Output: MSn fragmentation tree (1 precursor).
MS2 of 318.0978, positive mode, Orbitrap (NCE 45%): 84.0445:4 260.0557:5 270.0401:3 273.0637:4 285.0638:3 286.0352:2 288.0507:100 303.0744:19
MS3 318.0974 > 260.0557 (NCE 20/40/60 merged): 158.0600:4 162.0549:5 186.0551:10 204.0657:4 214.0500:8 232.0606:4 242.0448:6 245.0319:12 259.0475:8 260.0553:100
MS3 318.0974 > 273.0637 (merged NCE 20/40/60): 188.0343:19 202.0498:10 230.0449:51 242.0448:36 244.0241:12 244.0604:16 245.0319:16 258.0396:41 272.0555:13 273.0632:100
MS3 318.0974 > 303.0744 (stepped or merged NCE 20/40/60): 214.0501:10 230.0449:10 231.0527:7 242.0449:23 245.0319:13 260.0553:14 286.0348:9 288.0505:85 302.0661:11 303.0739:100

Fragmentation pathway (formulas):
C16H16NO6+ -(C3H6O)-> C13H10NO5+
C16H16NO6+ -(C2H5O)-> C14H11NO5+
C16H16NO6+ -(CH3)-> C15H13NO6+
Question: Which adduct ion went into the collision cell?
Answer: [M+H]+
Question: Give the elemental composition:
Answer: C16H15NO6
Question: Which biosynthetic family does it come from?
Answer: Alkaloids > Anthranilic acid alkaloids
Question: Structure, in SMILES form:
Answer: COc1c(O)ccc2c(=O)c3c(O)cc(O)c(OC)c3n(C)c12
Question: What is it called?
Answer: buxifoliadine-H
Question: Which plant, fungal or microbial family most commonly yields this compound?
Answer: Rutaceae
